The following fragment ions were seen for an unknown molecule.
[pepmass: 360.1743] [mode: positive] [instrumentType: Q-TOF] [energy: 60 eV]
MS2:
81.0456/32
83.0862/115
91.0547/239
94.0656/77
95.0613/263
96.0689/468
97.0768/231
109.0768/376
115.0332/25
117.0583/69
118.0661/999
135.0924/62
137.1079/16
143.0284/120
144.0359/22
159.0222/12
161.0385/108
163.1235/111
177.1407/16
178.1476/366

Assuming [M+H]+, what neutral mass results? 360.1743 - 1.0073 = 359.1670 Da.
Of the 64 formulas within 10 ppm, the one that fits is C19H25N3O2S (+0.8 ppm, RDBE 9).
Annotated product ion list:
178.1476 C11H18N2+, loss of C8H8NO2S
118.0661 C8H8N+, loss of C11H18N2O2S
109.0768 C6H9N2+, loss of C13H17NO2S
97.0768 C5H9N2+, loss of C14H17NO2S
96.0689 C5H8N2+, loss of C14H18NO2S
95.0613 C5H7N2+, loss of C14H19NO2S
91.0547 C7H7+, loss of C12H19N3O2S; benzyl/tropylium
Substructures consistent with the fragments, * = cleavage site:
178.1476 *c1c(C)nn(CC2CCCC2)c1C
118.0661 *N1CCc2ccccc21
109.0768 *Cn1nc(C)c(*)c1C
97.0768 *c1c(C)nn(*)c1C
Taken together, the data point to 1-{[1-(cyclopentylmethyl)-3,5-dimethyl-1H-pyrazol-4-yl]sulfonyl}-2,3-dihydro-1H-indole (C19H25N3O2S; Cc1nn(CC2CCCC2)c(C)c1S(=O)(=O)N1CCc2ccccc21).
